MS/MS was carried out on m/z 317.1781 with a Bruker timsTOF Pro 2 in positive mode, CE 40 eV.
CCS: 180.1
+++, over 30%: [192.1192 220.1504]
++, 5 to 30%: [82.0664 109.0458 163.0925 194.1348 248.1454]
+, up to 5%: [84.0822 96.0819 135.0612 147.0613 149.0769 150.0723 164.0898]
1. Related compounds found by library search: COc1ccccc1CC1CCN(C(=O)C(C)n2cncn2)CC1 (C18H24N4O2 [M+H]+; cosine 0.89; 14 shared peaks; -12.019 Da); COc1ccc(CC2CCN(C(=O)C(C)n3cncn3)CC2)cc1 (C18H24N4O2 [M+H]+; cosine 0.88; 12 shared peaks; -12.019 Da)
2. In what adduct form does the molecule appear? [M+H]+
3. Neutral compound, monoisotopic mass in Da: 316.1699
4. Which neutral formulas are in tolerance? C17H21FN4O (+2.8 ppm), C9H25FN6O3S (+4.9 ppm), C18H30Cl2 (-5.2 ppm), C12H21F5N4 (+6.9 ppm); 24 CHNOPSFCl formulas within 10 ppm
5. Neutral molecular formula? C17H21FN4O
6. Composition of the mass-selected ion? C17H22FN4O+
7. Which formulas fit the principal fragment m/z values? 220.1504 C14H19FN+, 192.1192 C12H15FN+, 109.0458 C7H6F+
8. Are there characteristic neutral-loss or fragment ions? 109.0458 = fluorobenzyl, 84.0822 = tetrahydropyridinium (piperidine type)
9. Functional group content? amide, benzene ring, piperidine, aryl fluoride
10. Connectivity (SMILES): C1CC(Cc2ccc(F)cc2)CCN1C(=O)C(C)n1cncn1
